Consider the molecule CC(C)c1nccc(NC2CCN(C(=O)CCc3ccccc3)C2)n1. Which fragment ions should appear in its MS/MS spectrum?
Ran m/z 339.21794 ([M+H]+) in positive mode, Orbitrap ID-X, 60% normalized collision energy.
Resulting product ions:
Large, > 30 %: 70.06512 [C4H8N+] 91.05428 [C7H7+] 105.06995 [C8H9+] 138.10279 [C7H12N3+] | Medium, 5–30 %: 69.04474 111.06797 [C6H9NO+] 123.07923 [C6H9N3+] 162.10290 [C9H12N3+] 190.13428 [C11H16N3+] 207.16098 [C11H19N4+] | Small, ≤ 5 %: 68.04949 [C4H6N+] 69.05730 [C4H7N+] 122.07151 [C6H8N3+] 123.09157 [C7H11N2+] 178.13431 [C10H16N3+] 202.12285 [C13H16NO+]
